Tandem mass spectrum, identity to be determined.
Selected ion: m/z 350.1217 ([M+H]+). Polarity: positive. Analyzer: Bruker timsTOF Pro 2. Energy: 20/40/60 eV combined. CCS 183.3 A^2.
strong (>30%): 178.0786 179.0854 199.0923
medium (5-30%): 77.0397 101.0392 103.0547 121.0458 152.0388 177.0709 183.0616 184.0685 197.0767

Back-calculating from [M+H]+, 350.1217 - 1.0073 yields a neutral mass of 349.1144 Da.
Exam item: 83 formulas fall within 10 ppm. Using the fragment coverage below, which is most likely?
C10H16FN7O6 -0.5 ppm, 100%
C18H20FNO3S -1.1 ppm, 100%
C19H13F2N5 +1.5 ppm, 100%
C16H14F3N5O -1.8 ppm, 100%
C18H18ClF2N3 -3.7 ppm, 100%
Coverage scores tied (C18H20FNO3S, C19H13F2N5); formula set to C18H20FNO3S (-1.1 ppm, RDBE 9).
Working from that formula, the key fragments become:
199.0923 C14H12F+, loss of C4H9NO3S
179.0854 C14H11+, loss of C4H10FNO3S
152.0388 C4H10NO3S+, loss of C14H11F
121.0458 C8H6F+, loss of C10H15NO3S
103.0547 C8H7+, loss of C10H14FNO3S
Possible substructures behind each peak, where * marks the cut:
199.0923 *C(Cc1ccccc1)c1ccccc1F
179.0854 *c1ccccc1C(*)Cc1ccccc1
152.0388 *NC(=O)CS(=O)(=O)CC
121.0458 *CC(*)c1ccccc1F
Candidate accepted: c1(C(Cc2ccccc2)NC(=O)CS(=O)(=O)CC)ccccc1F, C18H20FNO3S.
